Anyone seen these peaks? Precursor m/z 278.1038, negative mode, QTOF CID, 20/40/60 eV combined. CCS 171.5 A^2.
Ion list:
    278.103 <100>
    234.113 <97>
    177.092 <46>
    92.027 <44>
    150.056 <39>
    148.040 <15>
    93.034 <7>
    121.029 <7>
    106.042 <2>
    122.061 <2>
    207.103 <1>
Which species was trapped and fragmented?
[M-H]-
Formulas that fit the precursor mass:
C14H17NO5 (+1.4 ppm), C11H18FNO6 (-2.6 ppm), C7H14F5N5O (-2.8 ppm), C13H18N3O2P (-9.3 ppm); 17 CHNOPSFCl formulas within 10 ppm
Write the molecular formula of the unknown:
C14H17NO5
Formula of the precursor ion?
C14H16NO5-
SMILES:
O=C(O)CNC(=O)c1cccc(OCC2CCCO2)c1
